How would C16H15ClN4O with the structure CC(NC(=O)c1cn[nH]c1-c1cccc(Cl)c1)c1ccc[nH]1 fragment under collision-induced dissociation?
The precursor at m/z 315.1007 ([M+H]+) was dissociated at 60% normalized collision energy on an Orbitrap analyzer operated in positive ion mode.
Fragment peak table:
67.0542; 6.1 | 93.0573; 3.0 (C6H7N+) | 94.0651; 100.0 (C6H8N+) | 95.0491; 3.0 | 96.0443; 2.0 | 150.0106; 3.8 | 178.0056; 10.0 | 205.0166; 23.0 (C10H6ClN2O+)
